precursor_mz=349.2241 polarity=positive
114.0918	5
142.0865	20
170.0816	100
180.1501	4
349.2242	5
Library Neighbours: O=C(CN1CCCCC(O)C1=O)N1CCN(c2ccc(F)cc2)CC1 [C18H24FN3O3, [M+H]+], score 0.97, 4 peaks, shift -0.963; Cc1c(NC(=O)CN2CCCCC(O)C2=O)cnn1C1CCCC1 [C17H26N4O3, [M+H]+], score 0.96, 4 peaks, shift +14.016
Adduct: [M+H]+
Neutral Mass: 348.2161
Formula: C18H28N4O3
Fragments: 170.0816 C8H12NO3+; 142.0865 C7H12NO2+; 114.0918 C6H12NO+
Smiles: CCn1nccc1C1CCN(C(=O)CN2CCCCC(O)C2=O)CC1
Instrument: Bruker timsTOF Pro 2
Collision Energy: 20 eV
Ccs: 176.9
